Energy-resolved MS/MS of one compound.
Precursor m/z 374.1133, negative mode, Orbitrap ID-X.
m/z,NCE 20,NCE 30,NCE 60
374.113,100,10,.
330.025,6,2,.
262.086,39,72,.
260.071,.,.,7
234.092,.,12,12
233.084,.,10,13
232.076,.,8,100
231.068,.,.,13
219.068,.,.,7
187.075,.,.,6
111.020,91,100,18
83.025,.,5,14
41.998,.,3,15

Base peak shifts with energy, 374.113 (C21H16N3O4-) first, then 232.076 (C16H10NO-) at the top of the ramp.
- Identify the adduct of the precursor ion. [M-H]-
- Determine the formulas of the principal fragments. 262.086 C17H12NO2-, 234.092 C16H12NO-, 233.084 C16H11NO-, 232.076 C16H10NO-, 111.020 C4H3N2O2-, 83.025 C3H3N2O-, 41.998 CNO-
- Neutral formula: C21H17N3O4
- Compound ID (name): Nortadalafil
- Structure, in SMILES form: O=C1NCC(=O)N2C1Cc1c([nH]c3ccccc13)C2c1ccc2c(c1)OCO2
